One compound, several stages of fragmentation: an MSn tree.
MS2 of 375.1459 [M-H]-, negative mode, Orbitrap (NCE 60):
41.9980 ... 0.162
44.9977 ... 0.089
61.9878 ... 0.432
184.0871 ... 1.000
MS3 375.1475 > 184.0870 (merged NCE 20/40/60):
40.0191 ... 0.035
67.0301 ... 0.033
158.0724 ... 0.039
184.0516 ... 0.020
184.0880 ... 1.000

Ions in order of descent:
C21H19N4O3- -(C10H9NO3)-> C11H10N3-
1. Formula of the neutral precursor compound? C21H20N4O3
2. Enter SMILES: O=C(c1ccc2c(c1)OCO2)N1CCN(c2cc(-c3ccccc3)[nH]n2)CC1
